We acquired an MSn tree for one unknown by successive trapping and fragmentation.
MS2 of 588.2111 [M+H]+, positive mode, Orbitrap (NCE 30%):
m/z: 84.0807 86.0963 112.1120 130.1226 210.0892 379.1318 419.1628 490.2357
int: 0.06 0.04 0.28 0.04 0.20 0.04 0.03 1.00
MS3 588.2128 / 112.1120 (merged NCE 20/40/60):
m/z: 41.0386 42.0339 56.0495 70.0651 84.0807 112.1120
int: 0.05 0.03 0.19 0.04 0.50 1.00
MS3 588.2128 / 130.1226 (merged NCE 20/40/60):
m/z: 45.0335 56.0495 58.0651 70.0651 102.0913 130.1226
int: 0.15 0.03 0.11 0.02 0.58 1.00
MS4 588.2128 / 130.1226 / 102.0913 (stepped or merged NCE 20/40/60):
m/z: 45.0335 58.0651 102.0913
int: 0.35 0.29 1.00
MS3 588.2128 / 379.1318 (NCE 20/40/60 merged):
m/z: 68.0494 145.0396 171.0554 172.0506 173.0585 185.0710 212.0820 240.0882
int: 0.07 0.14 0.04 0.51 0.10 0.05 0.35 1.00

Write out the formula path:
C26H32FN7O6P+, minus C19H18FN6O6P gives C7H14N+
C26H32FN7O6P+, minus C19H16FN6O5P gives C7H16NO+, minus C2H4 gives C5H12NO+
formula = C26H31FN7O6P
smiles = CCN(CCCOc1ccc2c(Nc3cc(CC(=O)Nc4cccc(F)c4)[nH]n3)ncnc2c1)CCOP(=O)(O)O
name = Barasertib
